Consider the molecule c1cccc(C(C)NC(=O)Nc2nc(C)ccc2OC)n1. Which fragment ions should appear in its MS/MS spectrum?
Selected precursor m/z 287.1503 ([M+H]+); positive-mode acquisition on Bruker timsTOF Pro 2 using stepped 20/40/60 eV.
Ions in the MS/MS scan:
INTENSE [>30%]:
165.067
MODERATE [5-30%]:
92.050, 106.066, 123.092, 139.088, 150.044
FAINT [<5%]:
78.034, 94.053, 122.048, 122.061, 124.064
Ion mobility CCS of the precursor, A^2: 166.6
